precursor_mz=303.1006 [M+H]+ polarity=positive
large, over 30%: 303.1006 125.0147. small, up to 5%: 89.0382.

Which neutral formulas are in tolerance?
C15H15ClN4O (-0.4 ppm), C7H19ClN6O3S (+1.8 ppm), C13H19FN2OS2 (+3.4 ppm); 29 CHNOPSFCl formulas within 5 ppm
What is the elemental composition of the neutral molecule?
C15H15ClN4O
Exercise: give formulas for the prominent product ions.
125.0147 C7H6Cl+
In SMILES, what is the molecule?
CCCc1nnc2c(=O)n(Cc3ccc(Cl)cc3)ccn12
MS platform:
Orbitrap ID-X
Which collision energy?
merged NCE 20/30/60
